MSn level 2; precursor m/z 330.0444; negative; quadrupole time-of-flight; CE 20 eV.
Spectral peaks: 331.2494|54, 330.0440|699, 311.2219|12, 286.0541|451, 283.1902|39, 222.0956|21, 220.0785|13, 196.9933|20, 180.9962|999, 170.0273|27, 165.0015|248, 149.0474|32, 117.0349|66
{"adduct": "[M-H]-", "fragments": "286.0541 C15H12NO3S-; 180.9962 C8H5O3S-; 165.0015 C8H5O2S-; 117.0349 C8H5O-", "formula": "C16H13NO5S", "rdbe": "11", "smiles": "CN(c1ccc(C(=O)O)cc1)S(=O)(=O)c1cc2ccccc2o1"}
